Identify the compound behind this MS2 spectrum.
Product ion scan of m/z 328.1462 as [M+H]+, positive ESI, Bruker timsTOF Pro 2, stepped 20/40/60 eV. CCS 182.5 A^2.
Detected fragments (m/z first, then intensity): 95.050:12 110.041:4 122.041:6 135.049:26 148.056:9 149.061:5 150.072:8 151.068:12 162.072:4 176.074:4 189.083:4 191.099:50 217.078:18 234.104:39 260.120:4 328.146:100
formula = C18H18FN3O2
smiles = Cc1nn(-c2ccc(F)cc2)c(C)c1C(=O)NC(C)c1ccco1
